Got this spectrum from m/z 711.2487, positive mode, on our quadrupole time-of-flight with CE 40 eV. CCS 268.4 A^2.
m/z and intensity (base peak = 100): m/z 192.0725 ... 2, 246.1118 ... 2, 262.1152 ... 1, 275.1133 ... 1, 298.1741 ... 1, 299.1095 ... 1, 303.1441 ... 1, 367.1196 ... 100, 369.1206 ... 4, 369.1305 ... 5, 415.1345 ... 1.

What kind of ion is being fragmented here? [2M+Na]+. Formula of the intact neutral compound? C17H20N4O2S.
